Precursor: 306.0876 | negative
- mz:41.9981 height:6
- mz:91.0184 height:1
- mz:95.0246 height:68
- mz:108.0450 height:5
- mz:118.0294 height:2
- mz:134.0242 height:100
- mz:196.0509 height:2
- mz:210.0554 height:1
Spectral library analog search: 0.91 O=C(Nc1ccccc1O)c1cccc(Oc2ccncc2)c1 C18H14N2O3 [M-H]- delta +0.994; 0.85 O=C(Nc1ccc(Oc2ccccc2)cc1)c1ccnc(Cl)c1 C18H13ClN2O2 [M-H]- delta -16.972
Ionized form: [M-H]-
Monoisotopic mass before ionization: 307.0957
Formula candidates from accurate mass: C14H17ClF3NO (-0.7 ppm), C15H15F2N3S (-1.9 ppm), C17H13N3O3 (-2.7 ppm), C11H18ClF4NO2 (-4.4 ppm); 22 CHNOPSFCl formulas within 5 ppm
Best-fit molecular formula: C17H13N3O3
Proposed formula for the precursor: C17H12N3O3-
Which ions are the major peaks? 134.0242 C7H4NO2-; 108.0450 C6H6NO-; 95.0246 C4H3N2O-; 41.9981 CNO-
Name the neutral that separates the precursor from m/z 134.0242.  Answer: C10H8N2O
Compound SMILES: O=C(Nc1ccccc1O)c1cccc(Oc2cnccn2)c1
Instrument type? Orbitrap ID-X
Collision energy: 60% (normalized)
